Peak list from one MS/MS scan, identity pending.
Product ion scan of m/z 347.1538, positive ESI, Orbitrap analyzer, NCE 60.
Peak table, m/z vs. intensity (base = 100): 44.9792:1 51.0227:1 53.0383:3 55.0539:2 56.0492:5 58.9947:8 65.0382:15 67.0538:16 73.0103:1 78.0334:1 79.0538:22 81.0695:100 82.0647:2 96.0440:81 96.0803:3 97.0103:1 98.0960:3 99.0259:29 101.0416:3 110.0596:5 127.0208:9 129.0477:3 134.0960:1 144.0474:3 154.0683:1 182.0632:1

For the [M+H]+ case the neutral comes to 347.1538 - 1.0073 = 346.1465 Da.
Note: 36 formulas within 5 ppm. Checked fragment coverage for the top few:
C17H22N4O2S +0.5 ppm, 100%
C14H23FN4O3S -2.8 ppm, 100%
C15H27N2O3PS -4.3 ppm, 100%
C16H27ClN2O2S -4.8 ppm, 100%
C10H19FN10OS +5.0 ppm, 100%
Fragment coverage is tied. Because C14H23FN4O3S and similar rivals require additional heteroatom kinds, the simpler C17H22N4O2S is chosen (+0.5 ppm; RDBE 9).
Annotated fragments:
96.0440 C5H6NO+, loss of C12H17N3OS
81.0695 C6H9+, loss of C11H14N4O2S
79.0538 C6H7+, loss of C11H16N4O2S
67.0538 C5H7+, loss of C12H16N4O2S
65.0382 C5H5+, loss of C12H18N4O2S
Interpreted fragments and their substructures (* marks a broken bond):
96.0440 *Oc1ccccn1
81.0695 *C1CCC(*)CC1
79.0538 *C1CCC(*)CC1
All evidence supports C17H22N4O2S with the connectivity CCCc1nnsc1C(=O)NC1CCC(Oc2ccccn2)CC1.
